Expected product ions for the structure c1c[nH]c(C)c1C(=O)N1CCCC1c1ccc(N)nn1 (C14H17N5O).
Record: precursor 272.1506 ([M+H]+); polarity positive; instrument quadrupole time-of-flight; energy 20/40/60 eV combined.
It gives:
mz	Relative
80.0502	31
96.0562	213
108.0452	577
133.0643	21
136.0879	105
148.0878	80
165.1143	1000
272.1515	56
